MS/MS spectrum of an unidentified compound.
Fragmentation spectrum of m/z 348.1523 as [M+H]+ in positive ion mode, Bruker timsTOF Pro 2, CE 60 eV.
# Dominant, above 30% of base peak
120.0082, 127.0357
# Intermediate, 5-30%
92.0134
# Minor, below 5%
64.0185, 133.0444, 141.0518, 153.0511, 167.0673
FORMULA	C18H19F2N3O2
SMILES	c1(F)ccc(CC2CCN(C(=O)c3c[nH]c(C(N)=O)c3)CC2)cc1F
